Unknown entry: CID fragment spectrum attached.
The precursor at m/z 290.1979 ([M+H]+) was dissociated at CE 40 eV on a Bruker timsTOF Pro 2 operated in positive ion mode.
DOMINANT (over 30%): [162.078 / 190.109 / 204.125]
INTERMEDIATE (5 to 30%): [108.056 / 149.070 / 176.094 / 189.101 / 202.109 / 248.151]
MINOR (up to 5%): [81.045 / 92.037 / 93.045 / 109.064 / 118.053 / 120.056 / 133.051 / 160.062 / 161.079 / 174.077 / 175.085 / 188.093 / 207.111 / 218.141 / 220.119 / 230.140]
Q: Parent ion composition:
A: C15H24N5O+
Q: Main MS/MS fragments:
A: 248.151 C12H18N5O+, 207.111 C9H13N5O+, 204.125 C10H14N5+, 202.109 C10H12N5+, 190.109 C9H12N5+, 176.094 C8H10N5+, 162.078 C7H8N5+, 108.056 C5H6N3+
Q: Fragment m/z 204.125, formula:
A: C10H14N5+
Q: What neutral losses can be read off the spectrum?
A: C3H6 (propene) to 248.151
Q: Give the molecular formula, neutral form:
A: C15H23N5O
Q: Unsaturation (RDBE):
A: 7
Q: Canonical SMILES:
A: O1CCCN(c2nnc(-c3ccc[nH]3)n2C(C)C)CC1C
